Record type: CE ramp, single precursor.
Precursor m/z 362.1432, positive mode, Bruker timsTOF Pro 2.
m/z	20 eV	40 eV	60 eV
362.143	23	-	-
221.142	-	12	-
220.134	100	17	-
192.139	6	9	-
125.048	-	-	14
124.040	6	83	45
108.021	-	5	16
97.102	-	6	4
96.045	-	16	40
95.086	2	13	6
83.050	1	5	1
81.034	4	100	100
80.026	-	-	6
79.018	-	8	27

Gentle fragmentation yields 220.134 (C13H18NO2+) as the main ion, while stronger fragmentation makes 81.034 (C5H5O+) the main ion.
Which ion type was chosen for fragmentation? [M+H]+
What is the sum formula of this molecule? C19H23NO4S
Molecular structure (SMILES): CC1CCCCC1NC(=O)c1ccc(CS(=O)(=O)c2ccccc2)o1
